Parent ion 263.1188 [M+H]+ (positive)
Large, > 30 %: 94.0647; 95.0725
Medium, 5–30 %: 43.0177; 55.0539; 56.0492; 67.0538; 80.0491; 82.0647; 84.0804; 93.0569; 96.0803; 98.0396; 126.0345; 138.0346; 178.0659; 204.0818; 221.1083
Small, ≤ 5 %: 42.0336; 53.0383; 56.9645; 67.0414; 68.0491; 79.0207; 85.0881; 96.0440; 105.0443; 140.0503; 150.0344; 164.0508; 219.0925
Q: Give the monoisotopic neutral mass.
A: 262.1118
Q: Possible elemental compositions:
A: C14H15FN2O2 (-0.9 ppm), C11H19ClF4 (+1.5 ppm), C6H17ClF2N6O (-2.0 ppm), C15H19O2P (-2.8 ppm), C17H14N2O (+3.5 ppm); 11 CHNOPSFCl formulas within 5 ppm
Q: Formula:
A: C14H15FN2O2
Q: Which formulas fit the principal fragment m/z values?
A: 221.1083 C12H14FN2O+, 178.0659 C10H9FNO+, 95.0725 C6H9N+, 94.0647 C6H8N+, 84.0804 C5H10N+, 82.0647 C5H8N+, 56.0492 C3H6N+, 43.0177 C2H3O+
Q: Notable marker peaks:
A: 84.0804 = tetrahydropyridinium (piperidine type)
Q: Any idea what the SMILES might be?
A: CC(=O)N1CCC(c2noc3ccc(F)cc23)CC1
Q: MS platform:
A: Orbitrap ID-X
Q: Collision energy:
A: NCE 60%
